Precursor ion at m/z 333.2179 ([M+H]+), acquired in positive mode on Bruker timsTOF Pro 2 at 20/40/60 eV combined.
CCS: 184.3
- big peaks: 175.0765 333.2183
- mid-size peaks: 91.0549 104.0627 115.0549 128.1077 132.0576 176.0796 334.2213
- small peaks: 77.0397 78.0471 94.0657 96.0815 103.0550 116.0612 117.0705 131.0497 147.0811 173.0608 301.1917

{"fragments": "175.0765 C11H11O2+, 132.0576 C9H8O+, 131.0497 C9H7O+, 128.1077 C7H14NO+, 115.0549 C9H7+, 104.0627 C8H8+, 96.0815 C6H10N+, 91.0549 C7H7+", "diagnostic_ions": "91.0549 = benzyl/tropylium", "formula": "C19H28N2O3", "groups": "amide; methoxy; tertiary amine; benzene ring; pyrrolidine", "smiles": "COc1ccc(C(=O)N(C)CC2CC(OC)CN2C)cc1C1CC1"}
